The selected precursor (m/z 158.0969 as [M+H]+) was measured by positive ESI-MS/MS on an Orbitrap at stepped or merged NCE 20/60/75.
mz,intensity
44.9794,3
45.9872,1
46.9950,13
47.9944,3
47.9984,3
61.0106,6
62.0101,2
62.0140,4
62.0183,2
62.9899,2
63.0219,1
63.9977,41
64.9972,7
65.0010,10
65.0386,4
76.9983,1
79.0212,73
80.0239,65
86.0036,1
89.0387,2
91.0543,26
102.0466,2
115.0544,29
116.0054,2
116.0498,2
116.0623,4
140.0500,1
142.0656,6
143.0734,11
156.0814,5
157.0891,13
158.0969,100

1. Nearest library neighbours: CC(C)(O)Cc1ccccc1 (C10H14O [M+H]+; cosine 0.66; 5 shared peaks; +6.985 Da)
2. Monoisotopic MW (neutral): 157.0891
3. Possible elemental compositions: C11H11N (+3.0 ppm), C8H12FNO (-4.3 ppm)
4. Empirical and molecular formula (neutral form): C11H11N
5. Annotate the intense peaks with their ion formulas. 157.0891 C11H11N+; 143.0734 C10H9N+; 142.0656 C10H8N+
6. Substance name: 2,6-DIMETHYLQUINOLINE
7. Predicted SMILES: Cc1ccc2nc(C)ccc2c1
